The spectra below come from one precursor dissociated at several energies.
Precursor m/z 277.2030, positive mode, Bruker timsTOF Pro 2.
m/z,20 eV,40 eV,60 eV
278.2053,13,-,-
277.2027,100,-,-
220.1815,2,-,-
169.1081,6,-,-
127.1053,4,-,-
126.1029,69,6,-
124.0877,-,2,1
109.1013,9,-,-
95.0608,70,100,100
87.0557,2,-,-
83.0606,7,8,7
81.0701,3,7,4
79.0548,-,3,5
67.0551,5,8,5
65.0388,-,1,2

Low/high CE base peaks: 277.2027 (C15H25N4O+) / 95.0608 (C5H7N2+).
Q: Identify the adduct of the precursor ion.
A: [M+H]+
Q: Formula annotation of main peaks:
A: 126.1029 C6H12N3+; 95.0608 C5H7N2+
Q: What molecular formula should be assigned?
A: C15H24N4O
Q: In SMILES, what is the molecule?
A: CN(Cc1ccn(C)n1)C(=O)NC(C1CCC1)C1CC1
